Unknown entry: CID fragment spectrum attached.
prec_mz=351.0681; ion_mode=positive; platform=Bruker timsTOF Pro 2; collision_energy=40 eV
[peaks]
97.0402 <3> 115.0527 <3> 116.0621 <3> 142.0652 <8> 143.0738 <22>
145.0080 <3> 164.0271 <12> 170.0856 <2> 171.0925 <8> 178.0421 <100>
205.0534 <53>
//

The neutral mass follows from [M+H]+ as 351.0681 - 1.0073 = 350.0608 Da.
Tolerance 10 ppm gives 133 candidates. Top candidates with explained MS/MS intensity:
C10H12F2N6O4S -0.2 ppm, 100%
C13H9ClF2N8 +0.4 ppm, 100%
C15H15ClN4O2S +1.1 ppm, 100%
C8H14F3N4O6P +1.5 ppm, 100%
On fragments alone C15H15ClN4O2S and C13H9ClF2N8 are a draw. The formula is C15H15ClN4O2S (+1.1 ppm, RDBE 10).
Explained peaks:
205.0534 C11H10ClN2+, loss of C4H6N2O2S
178.0421 C10H9ClN+, loss of C5H7N3O2S
171.0925 C11H11N2+, loss of C4H5ClN2O2S
164.0271 C7H6N3S+, loss of C8H10ClNO2
143.0738 C10H9N+, loss of C5H7ClN3O2S
142.0652 C10H8N+, loss of C5H8ClN3O2S
The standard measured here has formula C15H15ClN4O2S and structure Cn1cc(S(=O)(=O)N2CCn3c(cc4ccc(Cl)cc43)C2)cn1.
